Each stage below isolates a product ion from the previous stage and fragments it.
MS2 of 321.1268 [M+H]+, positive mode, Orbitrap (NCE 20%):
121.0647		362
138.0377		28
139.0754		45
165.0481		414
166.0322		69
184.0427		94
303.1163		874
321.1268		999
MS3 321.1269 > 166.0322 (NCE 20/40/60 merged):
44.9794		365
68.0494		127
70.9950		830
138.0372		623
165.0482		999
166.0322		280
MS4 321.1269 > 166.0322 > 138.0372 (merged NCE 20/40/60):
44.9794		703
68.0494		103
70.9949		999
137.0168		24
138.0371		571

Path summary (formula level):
C16H21N2O3S+ -(C8H13NO2)-> C8H8NOS+ -(CO)-> C7H8NS+
formula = C16H20N2O3S
smiles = O=C(Cc1csc(C2CC2)n1)NC1C2CCC(C2)C1C(=O)O
